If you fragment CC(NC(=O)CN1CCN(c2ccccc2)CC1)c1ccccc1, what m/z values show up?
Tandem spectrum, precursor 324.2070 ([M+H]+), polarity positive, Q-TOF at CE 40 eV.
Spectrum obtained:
mz,intensity,formula
105.070,100,C8H9+
132.081,66,C9H10N+
175.124,64,C11H15N2+
70.065,33,C4H8N+
160.100,25,C10H12N2+
104.050,13,C7H6N+
77.039,8,C6H5+
103.054,7,C8H7+
79.054,7,C6H7+
120.081,4,C8H10N+
147.093,3,C9H11N2+
173.108,2,C11H13N2+
